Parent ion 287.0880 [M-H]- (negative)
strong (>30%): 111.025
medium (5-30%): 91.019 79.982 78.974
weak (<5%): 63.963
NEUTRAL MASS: 288.0944
FORMULA: C12H17FN2O3S
PRECURSOR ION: C12H16FN2O3S-
FRAGMENTS: 111.025 C6H4FO-, 91.019 C6H3O-, 79.982 H2NO2S-, 78.974 HNO2S-
SMILES: NS(=O)(=O)C1CCN(CCOc2ccc(F)cc2)C1
INSTRUMENT: Bruker timsTOF Pro 2
COLLISION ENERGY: 60 eV
CCS: 167.1
